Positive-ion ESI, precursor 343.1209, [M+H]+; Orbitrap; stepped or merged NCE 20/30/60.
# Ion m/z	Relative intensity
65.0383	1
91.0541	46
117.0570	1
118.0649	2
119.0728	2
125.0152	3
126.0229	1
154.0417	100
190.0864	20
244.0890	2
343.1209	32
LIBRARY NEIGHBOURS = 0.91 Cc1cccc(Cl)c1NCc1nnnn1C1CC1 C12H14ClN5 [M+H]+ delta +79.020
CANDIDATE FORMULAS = C10H21ClFN6O2P (0.0 ppm), C19H19ClN2O2 (+0.3 ppm), C9H17ClF2N8O2 (+1.5 ppm), C12H16ClFN8O (+4.9 ppm); 37 CHNOPSFCl formulas within 5 ppm
FORMULA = C19H19ClN2O2
RDBE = 11
SMILES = Cc1c(Cl)cccc1N1CC(C(=O)NCc2ccccc2)CC1=O
NAME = N-benzyl-1-(3-chloro-2-methylphenyl)-5-oxopyrrolidine-3-carboxamide
